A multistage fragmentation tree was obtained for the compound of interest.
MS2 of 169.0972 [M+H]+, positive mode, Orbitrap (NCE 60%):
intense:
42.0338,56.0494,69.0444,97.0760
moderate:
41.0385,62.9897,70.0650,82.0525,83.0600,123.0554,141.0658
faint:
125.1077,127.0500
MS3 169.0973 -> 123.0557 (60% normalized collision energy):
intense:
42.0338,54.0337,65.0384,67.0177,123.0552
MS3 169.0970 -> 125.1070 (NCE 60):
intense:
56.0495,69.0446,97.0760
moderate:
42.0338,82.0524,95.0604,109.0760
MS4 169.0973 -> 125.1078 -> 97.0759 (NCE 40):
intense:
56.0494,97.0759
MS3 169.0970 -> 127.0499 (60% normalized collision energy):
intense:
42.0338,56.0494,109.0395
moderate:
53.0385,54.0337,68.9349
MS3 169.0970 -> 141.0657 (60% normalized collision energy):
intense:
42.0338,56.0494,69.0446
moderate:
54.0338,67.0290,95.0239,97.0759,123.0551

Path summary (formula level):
C8H13N2O2+ -(C2H6O)-> C6H7N2O+
C8H13N2O2+ -(CO2)-> C7H13N2+ -(C2H4)-> C5H9N2+
C8H13N2O2+ -(C3H6)-> C5H7N2O2+
C8H13N2O2+ -(C2H4)-> C6H9N2O2+
Question: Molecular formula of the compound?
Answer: C8H12N2O2
Question: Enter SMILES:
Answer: CCn1nc(C)c(C(=O)O)c1C
